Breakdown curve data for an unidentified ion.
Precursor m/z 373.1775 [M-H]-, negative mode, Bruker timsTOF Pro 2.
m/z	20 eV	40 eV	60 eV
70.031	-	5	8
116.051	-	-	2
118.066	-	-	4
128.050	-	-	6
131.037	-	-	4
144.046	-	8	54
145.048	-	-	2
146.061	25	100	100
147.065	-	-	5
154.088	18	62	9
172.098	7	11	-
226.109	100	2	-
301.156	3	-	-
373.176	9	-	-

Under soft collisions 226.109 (C11H16NO4-) leads; under hard collisions 146.061 (C9H8NO-) leads.
FRAGMENTS: 226.109 C11H16NO4-, 172.098 C8H14NO3-, 154.088 C8H12NO2-, 146.061 C9H8NO-, 144.046 C9H6NO-
FORMULA: C20H26N2O5
NAME: 3-[3-(2-oxo-1,2,3,4-tetrahydroquinolin-1-yl)-N-[(oxolan-2-yl)methyl]propanamido]propanoic acid
SMILES: O=C(O)CCN(CC1CCCO1)C(=O)CCN1C(=O)CCc2ccccc21
